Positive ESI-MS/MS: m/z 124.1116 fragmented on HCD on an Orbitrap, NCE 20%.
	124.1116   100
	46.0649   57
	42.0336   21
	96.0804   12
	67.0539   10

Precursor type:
[M+H-H2O]+
From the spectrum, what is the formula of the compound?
C8H15NO
Exercise: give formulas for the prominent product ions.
96.0804 C6H10N+; 67.0539 C5H7+; 42.0336 C2H4N+
Identify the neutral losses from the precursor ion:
C2H4 (ethylene) to 96.0804
IHD?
2
Biosynthetic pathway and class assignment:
Alkaloids > Ornithine alkaloids
Which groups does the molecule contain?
alcohol, tertiary amine, piperidine, pyrrolidine
Compound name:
Tropine
Elucidated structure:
CN1C2CCC1CC(O)C2
Organisms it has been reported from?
Duboisia myoporoides, Datura inoxia, among others
